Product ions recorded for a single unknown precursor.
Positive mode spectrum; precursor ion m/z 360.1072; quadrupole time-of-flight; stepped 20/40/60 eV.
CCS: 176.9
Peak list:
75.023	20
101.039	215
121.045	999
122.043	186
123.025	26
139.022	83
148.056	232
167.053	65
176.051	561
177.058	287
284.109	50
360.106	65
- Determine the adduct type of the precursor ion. [M+H]+
- Formula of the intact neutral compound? C19H18FNO3S
- 2D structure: Cc1ccccc1OCCS(=O)Cc1coc(-c2ccc(F)cc2)n1
